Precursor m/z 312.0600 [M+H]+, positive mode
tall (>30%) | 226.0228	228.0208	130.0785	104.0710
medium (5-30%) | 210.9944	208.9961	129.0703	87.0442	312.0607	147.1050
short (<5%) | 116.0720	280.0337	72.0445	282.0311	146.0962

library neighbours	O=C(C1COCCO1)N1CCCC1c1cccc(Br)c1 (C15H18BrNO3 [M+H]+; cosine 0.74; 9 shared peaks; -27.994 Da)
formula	C14H18BrNO2
fragments	226.0228 C10H13BrN+, 208.9961 C10H10Br+, 147.1050 C10H13N+, 130.0785 C10H10+, 129.0703 C10H9+, 116.0720 C5H10NO2+, 104.0710 C4H10NO2+, 87.0442 C4H7O2+
smiles	COCCC(=O)NCC1(c2ccccc2Br)CC1
instrument	Bruker timsTOF Pro 2
collision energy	20 eV
ccs	159.3
